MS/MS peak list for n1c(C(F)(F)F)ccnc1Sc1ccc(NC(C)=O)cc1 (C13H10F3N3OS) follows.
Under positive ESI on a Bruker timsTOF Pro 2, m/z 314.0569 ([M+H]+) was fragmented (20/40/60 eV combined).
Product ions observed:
66.047; I=0.030
92.050; I=0.053
93.058; I=1.000
124.022; I=0.068
125.030; I=0.027
134.006; I=0.022
151.034; I=0.027
161.018; I=0.028
170.072; I=0.120
238.059; I=0.026
239.067; I=0.420
255.021; I=0.054
272.047; I=0.624
274.044; I=0.040
296.046; I=0.040
314.057; I=0.702
CCS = 169.1
